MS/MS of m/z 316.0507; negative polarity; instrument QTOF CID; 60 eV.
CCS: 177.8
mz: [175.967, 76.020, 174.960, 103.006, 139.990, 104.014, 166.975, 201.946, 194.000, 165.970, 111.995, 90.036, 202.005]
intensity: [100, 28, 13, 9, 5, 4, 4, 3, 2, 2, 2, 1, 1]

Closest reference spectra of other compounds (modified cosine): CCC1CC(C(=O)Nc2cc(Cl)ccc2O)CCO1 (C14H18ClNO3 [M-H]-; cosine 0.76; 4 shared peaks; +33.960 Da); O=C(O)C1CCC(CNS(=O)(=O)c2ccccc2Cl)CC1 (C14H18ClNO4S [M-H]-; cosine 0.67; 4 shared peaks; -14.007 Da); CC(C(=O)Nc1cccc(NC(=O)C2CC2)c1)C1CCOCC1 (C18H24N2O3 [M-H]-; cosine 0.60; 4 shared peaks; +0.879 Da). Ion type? [M-H]-. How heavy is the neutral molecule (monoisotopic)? 317.0585. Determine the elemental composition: C14H17Cl2NO3. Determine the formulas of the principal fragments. 175.967 C6H4Cl2NO-; 174.960 C6H3Cl2NO-; 139.990 C6H3ClNO-; 103.006 C6HNO-; 76.020 C5H2N-. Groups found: amide; phenol; benzene ring; aryl chloride. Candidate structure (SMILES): CC1CC(C(=O)Nc2cc(Cl)cc(Cl)c2O)CC(C)O1.
